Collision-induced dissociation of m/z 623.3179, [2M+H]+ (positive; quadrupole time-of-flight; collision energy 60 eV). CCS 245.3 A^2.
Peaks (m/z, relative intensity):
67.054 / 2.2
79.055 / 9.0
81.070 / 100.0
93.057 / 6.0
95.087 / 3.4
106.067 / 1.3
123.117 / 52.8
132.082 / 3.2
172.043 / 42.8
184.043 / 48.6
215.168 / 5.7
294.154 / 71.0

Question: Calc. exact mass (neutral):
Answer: 311.1555
Question: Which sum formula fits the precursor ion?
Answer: C32H51N2O6S2+
Question: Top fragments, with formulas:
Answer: 294.154 C16H24NO2S+, 123.117 C9H15+, 81.070 C6H9+
Question: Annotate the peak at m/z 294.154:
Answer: C16H24NO2S+
Question: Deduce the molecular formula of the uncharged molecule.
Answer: C16H25NO3S
Question: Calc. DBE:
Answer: 5
Question: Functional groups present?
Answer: sulfone, alcohol, aniline nitrogen, benzene ring
Question: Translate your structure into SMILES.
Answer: c1cc(NCCCC2CCCCC2O)ccc1S(C)(=O)=O
